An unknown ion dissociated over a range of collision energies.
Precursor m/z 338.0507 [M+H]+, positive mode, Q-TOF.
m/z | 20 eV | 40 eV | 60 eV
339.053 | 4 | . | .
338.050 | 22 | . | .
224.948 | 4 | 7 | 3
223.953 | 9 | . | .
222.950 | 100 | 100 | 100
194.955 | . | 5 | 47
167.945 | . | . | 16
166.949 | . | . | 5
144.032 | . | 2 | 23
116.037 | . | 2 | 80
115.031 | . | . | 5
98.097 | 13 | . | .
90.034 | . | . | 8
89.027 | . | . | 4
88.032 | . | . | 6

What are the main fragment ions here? 222.950 C8H4BrN2O+, 194.955 C7H4BrN2+, 144.032 C8H4N2O+, 116.037 C7H4N2+, 98.097 C6H12N+. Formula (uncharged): C14H16BrN3O2. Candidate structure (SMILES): CC1(CO)CCCN1C(=O)c1cnn2cccc(Br)c12.
